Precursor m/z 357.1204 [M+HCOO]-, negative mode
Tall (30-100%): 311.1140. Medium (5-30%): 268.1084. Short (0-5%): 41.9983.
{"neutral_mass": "312.1222", "formula": "C16H16N4O3", "fragments": "311.1140 C16H15N4O3-, 268.1084 C15H14N3O2-, 41.9983 CNO-", "diagnostic_ions": "41.9983 = cyanate", "smiles": "CC(=O)Nc1ccc(NC(=O)c2ccc(NC(N)=O)cc2)cc1", "instrument": "Orbitrap ID-X", "collision_energy": "NCE 20%"}
